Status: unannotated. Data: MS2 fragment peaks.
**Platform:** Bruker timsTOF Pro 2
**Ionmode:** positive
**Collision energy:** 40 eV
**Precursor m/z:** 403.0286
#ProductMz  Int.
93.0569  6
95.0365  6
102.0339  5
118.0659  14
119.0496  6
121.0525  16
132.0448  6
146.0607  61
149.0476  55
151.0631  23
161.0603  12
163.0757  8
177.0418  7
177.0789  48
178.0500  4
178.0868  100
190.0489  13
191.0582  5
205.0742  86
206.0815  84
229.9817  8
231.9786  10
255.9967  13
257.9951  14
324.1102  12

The [M+H]+ assignment implies a neutral mass of 403.0286 - 1.0073 = 402.0213 Da.
The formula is C18H15BrN2O4 (-0.5 ppm, RDBE 12).
Going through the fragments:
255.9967 C10H11BrNO2+, loss of C8H5NO2
206.0815 C11H12NO3+, loss of C7H4BrNO
178.0868 C10H12NO2+, loss of C8H4BrNO2
177.0789 C10H11NO2+, loss of C8H5BrNO2
151.0631 C8H9NO2+, loss of C10H7BrNO2
149.0476 C8H7NO2+, loss of C10H9BrNO2
146.0607 C9H8NO+, loss of C9H8BrNO3
121.0525 C7H7NO+, loss of C11H9BrNO3
118.0659 C8H8N+, loss of C10H8BrNO4
Fragment-to-structure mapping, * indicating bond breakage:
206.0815 *c1cc2c(cc1NC(=O)C(*)C)OCCO2
151.0631 *Nc1cc2c(cc1*)OCCO2
149.0476 *Nc1cc2c(cc1*)OCCO2
146.0607 *C(C)Oc1ccc(C#N)cc1
In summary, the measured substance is c1c(NC(=O)C(C)Oc2ccc(C#N)cc2)c(Br)cc2c1OCCO2, of composition C18H15BrN2O4.
